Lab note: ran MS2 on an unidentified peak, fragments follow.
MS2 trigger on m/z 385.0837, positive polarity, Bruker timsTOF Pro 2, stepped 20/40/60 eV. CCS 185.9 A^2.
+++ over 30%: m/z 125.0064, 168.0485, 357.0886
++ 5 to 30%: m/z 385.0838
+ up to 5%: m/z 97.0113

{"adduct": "[M+H]+", "neutral_mass": "384.0755", "precursor_ion": "C17H16F3N2O3S+", "fragments": "357.0886 C16H16F3N2O2S+", "neutral_losses": "CO (carbon monoxide) to 357.0886", "formula": "C17H15F3N2O3S", "rdbe": "10", "groups": "amide; lactam; benzene ring; piperazine; thiophene; trifluoromethyl", "smiles": "Cc1ccc(C(=O)N2CCNC(=O)C2c2ccc(OC(F)(F)F)cc2)s1"}
